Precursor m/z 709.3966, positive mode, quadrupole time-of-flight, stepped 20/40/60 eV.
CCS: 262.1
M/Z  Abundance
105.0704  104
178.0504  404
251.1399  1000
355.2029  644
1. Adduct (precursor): [2M+H]+
2. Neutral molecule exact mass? 354.1943
3. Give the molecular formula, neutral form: C21H26N2O3
4. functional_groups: amide; methoxy; benzene ring
5. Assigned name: N1-butyl-6-methoxy-N1-(1-phenylethyl)benzene-1,3-dicarboxamide
6. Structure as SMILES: C(C)CCN(C(=O)c1cc(C(N)=O)ccc1OC)C(C)c1ccccc1
